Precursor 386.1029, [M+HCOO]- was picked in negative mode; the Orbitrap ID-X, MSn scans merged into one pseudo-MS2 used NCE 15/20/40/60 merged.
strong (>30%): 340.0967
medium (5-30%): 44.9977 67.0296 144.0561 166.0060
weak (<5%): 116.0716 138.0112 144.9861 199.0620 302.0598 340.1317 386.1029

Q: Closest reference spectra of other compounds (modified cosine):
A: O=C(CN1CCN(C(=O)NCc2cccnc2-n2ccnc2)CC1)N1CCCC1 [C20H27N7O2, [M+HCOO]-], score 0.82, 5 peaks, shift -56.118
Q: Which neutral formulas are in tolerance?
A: C17H16ClN5O (+1.1 ppm), C12H21F2N3O2S2 (+1.1 ppm), C15H21ClN3O2P (-3.8 ppm), C12H24NO6PS (-4.4 ppm), C19H16FNO4 (-4.8 ppm); 40 CHNOPSFCl formulas within 5 ppm
Q: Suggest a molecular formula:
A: C17H16ClN5O
Q: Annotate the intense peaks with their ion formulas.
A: 340.0967 C17H15ClN5O-; 199.0620 C10H7N4O-; 166.0060 C8H5ClNO-; 67.0296 C3H3N2-
Q: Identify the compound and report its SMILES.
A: O=C(NCc1cccc(Cl)c1)NCc1ccnc(-n2ccnc2)c1
